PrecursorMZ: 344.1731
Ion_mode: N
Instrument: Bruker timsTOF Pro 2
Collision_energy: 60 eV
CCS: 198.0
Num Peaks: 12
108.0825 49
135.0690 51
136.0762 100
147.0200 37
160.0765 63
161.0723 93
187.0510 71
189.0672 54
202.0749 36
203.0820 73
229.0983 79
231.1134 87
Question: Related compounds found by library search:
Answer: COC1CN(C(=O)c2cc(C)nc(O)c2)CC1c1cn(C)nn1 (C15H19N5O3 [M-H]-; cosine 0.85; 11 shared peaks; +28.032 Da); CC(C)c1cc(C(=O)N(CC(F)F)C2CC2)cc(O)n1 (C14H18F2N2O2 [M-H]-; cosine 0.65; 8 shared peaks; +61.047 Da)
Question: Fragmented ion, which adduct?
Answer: [M-H]-
Question: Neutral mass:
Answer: 345.1801
Question: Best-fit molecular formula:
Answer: C17H23N5O3
Question: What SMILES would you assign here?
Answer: O=C(c1cc(O)nc(C(C)C)c1)N1CC(OC)C(c2cn(C)nn2)C1
